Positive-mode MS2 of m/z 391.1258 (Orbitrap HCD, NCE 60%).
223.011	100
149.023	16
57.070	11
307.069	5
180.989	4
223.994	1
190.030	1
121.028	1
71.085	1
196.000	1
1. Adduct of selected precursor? [M+H]+
2. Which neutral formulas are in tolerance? C18H22N4O2S2 (+0.3 ppm), C28H19Cl (+2.6 ppm), C11H20F2N4O9 (-3.4 ppm), C19H23N2O3PS (+4.7 ppm); 76 CHNOPSFCl formulas within 5 ppm
3. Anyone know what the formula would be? C18H22N4O2S2
4. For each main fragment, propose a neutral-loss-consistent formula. 307.069 C13H15N4OS2+; 223.011 C8H7N4S2+; 57.070 C4H9+
5. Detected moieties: amide; benzene ring; thiazole
6. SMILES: CC(C)CC(=O)Nc1nc2cc3sc(NC(=O)CC(C)C)nc3cc2s1
